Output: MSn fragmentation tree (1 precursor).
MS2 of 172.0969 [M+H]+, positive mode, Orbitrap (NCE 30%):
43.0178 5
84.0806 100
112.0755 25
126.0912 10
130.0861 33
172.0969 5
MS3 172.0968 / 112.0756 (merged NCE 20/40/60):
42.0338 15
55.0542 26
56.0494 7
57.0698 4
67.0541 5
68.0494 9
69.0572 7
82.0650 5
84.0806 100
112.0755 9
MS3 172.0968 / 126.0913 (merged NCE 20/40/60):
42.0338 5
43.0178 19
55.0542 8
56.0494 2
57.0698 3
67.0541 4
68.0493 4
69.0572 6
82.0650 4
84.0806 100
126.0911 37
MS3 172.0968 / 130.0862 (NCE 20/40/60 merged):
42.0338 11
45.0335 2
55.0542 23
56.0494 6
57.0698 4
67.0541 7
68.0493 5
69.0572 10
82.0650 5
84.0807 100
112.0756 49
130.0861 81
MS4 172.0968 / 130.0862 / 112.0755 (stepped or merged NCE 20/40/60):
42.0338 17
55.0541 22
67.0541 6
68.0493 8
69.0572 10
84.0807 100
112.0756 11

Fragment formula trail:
C8H14NO3+, minus C2H4O2 gives C6H10NO+
C8H14NO3+, minus CH2O2 gives C7H12NO+
C8H14NO3+, minus C2H2O gives C6H12NO2+, minus H2O gives C6H10NO+
- What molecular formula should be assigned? C8H13NO3
- Tentative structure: CC(=O)N1CCC(C)(C(=O)O)C1
